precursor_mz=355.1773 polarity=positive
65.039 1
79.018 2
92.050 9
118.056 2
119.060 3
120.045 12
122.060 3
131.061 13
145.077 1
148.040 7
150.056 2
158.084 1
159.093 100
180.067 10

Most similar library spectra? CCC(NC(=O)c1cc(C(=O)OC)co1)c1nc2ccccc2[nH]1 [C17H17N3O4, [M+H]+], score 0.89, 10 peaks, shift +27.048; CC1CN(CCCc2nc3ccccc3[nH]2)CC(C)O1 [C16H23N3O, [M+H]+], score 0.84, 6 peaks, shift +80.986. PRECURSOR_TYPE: [M+H]+. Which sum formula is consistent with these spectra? C19H22N4O3. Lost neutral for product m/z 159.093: C9H12N2O3. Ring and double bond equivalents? 11. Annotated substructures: ester, amide, methoxy, benzene ring, imidazole. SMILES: COC(=O)c1c(C)[nH]c(C(=O)NCCCc2nc3ccccc3[nH]2)c1C. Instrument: Bruker timsTOF Pro 2. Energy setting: 60 eV. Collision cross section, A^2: 193.9.
